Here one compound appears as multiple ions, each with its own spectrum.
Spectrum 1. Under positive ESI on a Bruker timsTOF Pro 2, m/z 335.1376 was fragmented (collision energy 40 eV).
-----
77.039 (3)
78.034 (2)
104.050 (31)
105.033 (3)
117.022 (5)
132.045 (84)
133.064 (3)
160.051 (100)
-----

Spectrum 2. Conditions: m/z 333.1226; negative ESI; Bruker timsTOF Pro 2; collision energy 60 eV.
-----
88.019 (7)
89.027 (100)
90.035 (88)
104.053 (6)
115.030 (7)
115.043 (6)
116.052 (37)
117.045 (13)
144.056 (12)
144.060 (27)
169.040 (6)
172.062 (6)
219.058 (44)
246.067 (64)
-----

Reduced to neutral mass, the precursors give 334.1303 from 335.1376 as [M+H]+, 334.1299 from 333.1226 as [M-H]-.
Question: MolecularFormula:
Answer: C16H14N8O
Question: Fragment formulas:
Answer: from the [M-H]- precursor, 246.067 C15H8N3O-, 117.045 C7H5N2-, 116.052 C8H6N-, 90.035 C6H4N-, 89.027 C6H3N-
Question: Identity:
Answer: 1-methyl-N-{4-[(1H-1,2,3,4-tetrazol-5-yl)methyl]phenyl}-1H-1,2,3-benzotriazole-5-carboxamide
Question: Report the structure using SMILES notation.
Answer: Cn1nnc2cc(C(=O)Nc3ccc(Cc4nnn[nH]4)cc3)ccc21
